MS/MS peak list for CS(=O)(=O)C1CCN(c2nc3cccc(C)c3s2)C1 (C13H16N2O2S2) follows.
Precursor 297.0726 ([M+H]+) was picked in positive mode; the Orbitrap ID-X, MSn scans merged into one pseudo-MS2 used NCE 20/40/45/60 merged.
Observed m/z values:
44.9793 | 11 / 79.0541 | 9 / 91.0541 | 6 / 95.0490 | 3 / 123.0261 | 7 / 148.0214 | 7 / 149.0293 | 6 / 150.0370 | 49 / 177.0480 | 100 / 200.0527 | 7 / 217.0794 | 33 / 297.0729 | 46
